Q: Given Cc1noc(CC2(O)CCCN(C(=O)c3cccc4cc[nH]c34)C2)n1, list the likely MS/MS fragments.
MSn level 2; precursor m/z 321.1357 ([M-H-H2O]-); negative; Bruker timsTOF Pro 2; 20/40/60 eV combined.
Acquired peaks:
big peaks, >30% | 141.046 [C9H5N2-], 159.057 [C9H7N2O-], 321.137 [C18H17N4O2-]
mid-size peaks, 5-30% | 108.045 [C6H6NO-], 114.035 [C8H4N-], 115.043 [C8H5N-], 116.051 [C8H6N-], 149.072 [C8H9N2O-], 162.067 [C8H8N3O-], 223.087 [C14H11N2O-], 237.102 [C15H13N2O-]
small peaks, <5% | 120.045 [C7H6NO-]
